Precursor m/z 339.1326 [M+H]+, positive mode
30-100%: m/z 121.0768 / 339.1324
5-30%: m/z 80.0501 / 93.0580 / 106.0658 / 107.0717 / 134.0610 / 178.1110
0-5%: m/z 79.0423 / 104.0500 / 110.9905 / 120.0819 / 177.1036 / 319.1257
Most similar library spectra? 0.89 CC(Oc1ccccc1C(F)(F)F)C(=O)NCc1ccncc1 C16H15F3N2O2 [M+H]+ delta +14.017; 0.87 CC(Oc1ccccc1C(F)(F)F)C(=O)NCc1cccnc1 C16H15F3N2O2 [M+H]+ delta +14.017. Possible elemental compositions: C13H19N6O3P (-0.9 ppm), C17H17F3N2O2 (+3.3 ppm), C7H21F3N8S2 (-8.7 ppm); 69 CHNOPSFCl formulas within 10 ppm. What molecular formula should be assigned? C17H17F3N2O2. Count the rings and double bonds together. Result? 9. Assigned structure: C(C)(Oc1ccccc1C(F)(F)F)C(=O)N(C)Cc1ccncc1. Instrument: Bruker timsTOF Pro 2. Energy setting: stepped 20/40/60 eV. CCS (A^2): 173.6.
